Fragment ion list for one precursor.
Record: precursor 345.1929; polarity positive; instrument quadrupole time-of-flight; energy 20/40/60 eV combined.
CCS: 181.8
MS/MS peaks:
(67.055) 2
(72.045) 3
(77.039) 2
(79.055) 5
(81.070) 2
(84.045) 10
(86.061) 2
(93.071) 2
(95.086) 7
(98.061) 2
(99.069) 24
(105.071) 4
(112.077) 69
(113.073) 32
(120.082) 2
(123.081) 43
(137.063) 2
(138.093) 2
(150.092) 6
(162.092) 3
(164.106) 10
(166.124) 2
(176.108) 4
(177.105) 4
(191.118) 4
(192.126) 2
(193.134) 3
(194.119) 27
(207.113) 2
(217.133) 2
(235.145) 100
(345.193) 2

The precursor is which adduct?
[M+H]+
Formula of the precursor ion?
C18H25N4O3+
Main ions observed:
235.145 C13H19N2O2+, 194.119 C11H16NO2+, 176.108 C11H14NO+, 164.106 C10H14NO+, 150.092 C9H12NO+, 113.073 C5H9N2O+, 112.077 C6H10NO+, 84.045 C4H6NO+
Fragment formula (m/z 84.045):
C4H6NO+
Anyone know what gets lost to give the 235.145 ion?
C5H6N2O
Candidate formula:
C18H24N4O3
Anyone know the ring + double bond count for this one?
9
Which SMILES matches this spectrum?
CC1OCCN(Cc2noc3c2CCCC3)C1c1nc(C2CC2)no1
